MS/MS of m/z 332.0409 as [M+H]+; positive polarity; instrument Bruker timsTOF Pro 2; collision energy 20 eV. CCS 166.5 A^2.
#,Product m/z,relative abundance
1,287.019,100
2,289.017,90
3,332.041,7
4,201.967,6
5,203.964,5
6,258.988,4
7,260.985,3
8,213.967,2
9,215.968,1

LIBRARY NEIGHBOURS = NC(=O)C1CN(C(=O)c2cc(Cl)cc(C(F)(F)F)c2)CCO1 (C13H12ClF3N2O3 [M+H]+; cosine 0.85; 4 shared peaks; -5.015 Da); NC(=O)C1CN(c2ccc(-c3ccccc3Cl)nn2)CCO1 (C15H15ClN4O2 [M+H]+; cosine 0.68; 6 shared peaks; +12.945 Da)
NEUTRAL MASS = 331.0332
FORMULA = C12H15BrFN3O2
SMILES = C(N)(=O)C(NCC(=O)N(C)C)c1ccc(Br)cc1F
NAME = 2-(4-bromo-2-fluorophenyl)-2-{[(dimethylcarbamoyl)methyl]amino}acetamide
